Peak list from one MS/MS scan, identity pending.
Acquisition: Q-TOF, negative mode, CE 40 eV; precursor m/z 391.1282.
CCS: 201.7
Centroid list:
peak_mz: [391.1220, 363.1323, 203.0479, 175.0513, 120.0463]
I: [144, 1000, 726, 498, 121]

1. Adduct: [M-H]-
2. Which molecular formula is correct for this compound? C20H19F3N2O3
3. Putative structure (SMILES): CC(C)(CNC(=O)c1ccc2c(c1)NC(=O)CO2)c1ccc(C(F)(F)F)cc1
